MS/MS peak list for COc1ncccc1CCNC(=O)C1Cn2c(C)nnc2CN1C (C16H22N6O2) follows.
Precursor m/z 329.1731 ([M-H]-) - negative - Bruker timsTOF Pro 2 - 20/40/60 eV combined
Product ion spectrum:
329.1730:578 (C16H21N6O2-)
297.1478:999 (C15H17N6O-)
202.0975:353 (C11H12N3O-)
151.0984:361 (C7H11N4-)
123.0675:558 (C5H7N4-)
119.0614:355 (C7H7N2-)
107.0372:578 (C4H3N4-)
95.0492:603
